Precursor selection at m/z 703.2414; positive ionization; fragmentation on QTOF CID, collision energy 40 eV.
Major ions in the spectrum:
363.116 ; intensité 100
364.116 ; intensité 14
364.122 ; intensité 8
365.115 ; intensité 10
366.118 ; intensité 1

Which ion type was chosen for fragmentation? [2M+Na]+. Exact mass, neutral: 340.1257. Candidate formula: C16H21FN2O3S.
